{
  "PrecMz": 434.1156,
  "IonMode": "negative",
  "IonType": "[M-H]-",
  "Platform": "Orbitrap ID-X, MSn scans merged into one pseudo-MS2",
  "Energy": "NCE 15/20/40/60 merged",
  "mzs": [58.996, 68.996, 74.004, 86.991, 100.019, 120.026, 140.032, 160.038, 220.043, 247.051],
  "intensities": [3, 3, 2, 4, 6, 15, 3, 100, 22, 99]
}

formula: C21H20F3N3O2S
groups: amide, lactam, thioether, benzene ring, trifluoromethyl
smiles: CCN1C(=O)C(CC(=O)Nc2cccc(C)c2)SC1=Nc1cccc(C(F)(F)F)c1
